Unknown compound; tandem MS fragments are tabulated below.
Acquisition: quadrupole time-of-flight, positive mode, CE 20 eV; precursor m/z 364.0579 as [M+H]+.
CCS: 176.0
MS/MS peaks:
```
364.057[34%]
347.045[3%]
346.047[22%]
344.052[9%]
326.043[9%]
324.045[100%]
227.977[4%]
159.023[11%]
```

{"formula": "C13H12F3N3O4S", "smiles": "CCn1cc(S(=O)(=O)Nc2ccc(C(=O)O)c(C(F)(F)F)c2)cn1"}
